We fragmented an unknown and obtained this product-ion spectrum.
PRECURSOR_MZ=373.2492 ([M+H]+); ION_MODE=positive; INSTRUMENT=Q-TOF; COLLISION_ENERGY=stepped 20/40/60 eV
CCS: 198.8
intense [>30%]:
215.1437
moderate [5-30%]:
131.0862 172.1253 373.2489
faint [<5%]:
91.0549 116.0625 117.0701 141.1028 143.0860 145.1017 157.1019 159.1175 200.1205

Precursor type [M+H]+; M(neutral) = 373.2492 - 1.0073 = 372.2419 Da.
Candidate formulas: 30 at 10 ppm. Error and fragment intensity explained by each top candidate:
C13H34FN6O3P +1.4 ppm, 78%
C22H32N2O3 +1.7 ppm, 100%
C12H30F2N8O3 +2.8 ppm, 76%
C18H28N8O +8.9 ppm, 100%
C27H32O -9.1 ppm, 98%
While C22H32N2O3 and C18H28N8O explain an equal share of the peaks, the assignment goes to C22H32N2O3 (+1.7 ppm, RDBE 8).
Interpretation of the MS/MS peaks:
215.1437 C15H19O+, loss of C7H14N2O2
200.1205 C14H16O+, loss of C8H17N2O2
172.1253 C13H16+, loss of C9H17N2O3
145.1017 C11H13+, loss of C11H20N2O3
131.0862 C10H11+, loss of C12H22N2O3
Cleaved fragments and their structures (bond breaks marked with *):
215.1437 *C(=O)c1ccc2c(c1)C(C)(C)CCC2(C)C
Assigned: N-{[4-(5,5,8,8-tetramethyl-5,6,7,8-tetrahydronaphthalene-2-carbonyl)morpholin-2-yl]methyl}acetamide / C22H32N2O3 / CC(=O)NCC1CN(C(=O)c2ccc3c(c2)C(C)(C)CCC3(C)C)CCO1
